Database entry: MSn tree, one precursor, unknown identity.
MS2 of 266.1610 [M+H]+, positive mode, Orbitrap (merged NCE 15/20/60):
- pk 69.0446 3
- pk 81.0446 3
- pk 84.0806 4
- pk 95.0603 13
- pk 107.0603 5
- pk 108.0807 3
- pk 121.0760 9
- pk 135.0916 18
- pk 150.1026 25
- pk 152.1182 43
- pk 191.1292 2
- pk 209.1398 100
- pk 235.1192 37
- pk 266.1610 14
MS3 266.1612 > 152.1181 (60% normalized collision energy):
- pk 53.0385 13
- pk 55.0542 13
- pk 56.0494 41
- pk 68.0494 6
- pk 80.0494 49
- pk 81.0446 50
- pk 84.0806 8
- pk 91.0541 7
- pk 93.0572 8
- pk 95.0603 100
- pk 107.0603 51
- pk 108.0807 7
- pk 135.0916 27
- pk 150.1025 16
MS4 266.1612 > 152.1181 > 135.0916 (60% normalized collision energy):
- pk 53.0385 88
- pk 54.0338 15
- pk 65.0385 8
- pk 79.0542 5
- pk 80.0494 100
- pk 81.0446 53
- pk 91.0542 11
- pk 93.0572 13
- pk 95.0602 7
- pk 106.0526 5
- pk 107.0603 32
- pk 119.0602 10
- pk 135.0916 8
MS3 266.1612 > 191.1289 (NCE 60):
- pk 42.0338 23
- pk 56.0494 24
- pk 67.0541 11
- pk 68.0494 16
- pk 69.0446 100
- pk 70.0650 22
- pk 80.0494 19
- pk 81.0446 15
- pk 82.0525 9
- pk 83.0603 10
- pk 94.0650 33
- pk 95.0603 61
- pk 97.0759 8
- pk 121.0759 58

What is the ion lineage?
C12H20N5O2+ -(C4H6N2O2)-> C8H14N3+ -(H3N)-> C8H11N2+
C12H20N5O2+ -(C2H5NO2)-> C10H15N4+
1. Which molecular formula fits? C12H19N5O2
2. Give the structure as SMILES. C1CC(c2cnc[nH]2)CCN1C(=O)CNC(=O)NC
